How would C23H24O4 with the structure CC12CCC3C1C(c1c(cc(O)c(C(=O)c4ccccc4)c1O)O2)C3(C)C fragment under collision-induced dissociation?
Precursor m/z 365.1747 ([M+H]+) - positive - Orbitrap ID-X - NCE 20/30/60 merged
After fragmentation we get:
(81.0695, 150) = C6H9+; (105.0333, 210) = C7H5O+; (165.0185, 267); (243.0653, 298) = C14H11O4+; (285.1127, 157) = C17H17O4+; (309.1125, 228) = C19H17O4+; (365.1754, 999) = C23H25O4+
